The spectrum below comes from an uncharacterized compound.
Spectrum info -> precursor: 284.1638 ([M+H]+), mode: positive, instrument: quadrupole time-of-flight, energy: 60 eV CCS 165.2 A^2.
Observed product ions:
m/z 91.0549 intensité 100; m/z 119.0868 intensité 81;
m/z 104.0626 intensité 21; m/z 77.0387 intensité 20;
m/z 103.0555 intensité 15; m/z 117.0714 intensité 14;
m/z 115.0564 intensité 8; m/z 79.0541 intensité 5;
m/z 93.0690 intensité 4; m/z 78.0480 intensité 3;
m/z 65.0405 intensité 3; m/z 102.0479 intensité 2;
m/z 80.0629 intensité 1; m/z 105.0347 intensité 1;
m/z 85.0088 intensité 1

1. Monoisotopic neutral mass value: 283.1572
2. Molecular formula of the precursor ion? C18H22NO2+
3. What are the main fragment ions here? 119.0868 C9H11+; 117.0714 C9H9+; 115.0564 C9H7+; 104.0626 C8H8+; 103.0555 C8H7+; 91.0549 C7H7+; 79.0541 C6H7+; 77.0387 C6H5+
4. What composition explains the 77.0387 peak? C6H5+
5. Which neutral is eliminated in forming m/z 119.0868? C9H11NO2
6. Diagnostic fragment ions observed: 91.0549 = benzyl/tropylium, 77.0387 = phenyl
7. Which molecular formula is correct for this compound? C18H21NO2
8. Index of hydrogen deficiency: 9
9. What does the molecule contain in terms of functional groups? carboxylic acid, secondary amine, benzene ring
10. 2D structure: Cc1ccc(CNC(Cc2ccccc2)C(=O)O)c(C)c1
